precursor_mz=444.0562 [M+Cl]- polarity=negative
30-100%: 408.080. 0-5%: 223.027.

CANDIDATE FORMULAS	C10H22Cl2FN7O3S (+0.5 ppm), C18H20ClN3O4S (+1.2 ppm), C32H11N (-5.7 ppm), C15H21Cl2F4NO3 (+8.2 ppm), C16H21F2NO5S2 (+9.5 ppm); 205 CHNOPSFCl formulas within 10 ppm
FORMULA	C18H20ClN3O4S
FRAGMENTS	408.080 C18H19ClN3O4S-, 223.027 C10H8ClN2O2-
NEUTRAL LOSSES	ClH (hydrogen chloride) to 408.080
SMILES	CN(CC(=O)Nc1ccc(Cl)cc1)C(=O)c1cccc(S(=O)(=O)N(C)C)c1
NAME	N-(4-chlorophenyl)-2-{1-[3-(dimethylsulfamoyl)phenyl]-N-methylformamido}acetamide
INSTRUMENT	Bruker timsTOF Pro 2
COLLISION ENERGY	20 eV
CCS	197.3
